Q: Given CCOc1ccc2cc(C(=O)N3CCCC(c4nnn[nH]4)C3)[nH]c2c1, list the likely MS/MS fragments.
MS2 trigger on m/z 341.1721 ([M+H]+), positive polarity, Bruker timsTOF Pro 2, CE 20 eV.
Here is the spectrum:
tall (> 30 %): 188.0718. medium (5–30 %): 154.1098,180.0890,341.1729. short (≤ 5 %): 162.0921.
CCS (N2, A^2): 186.2
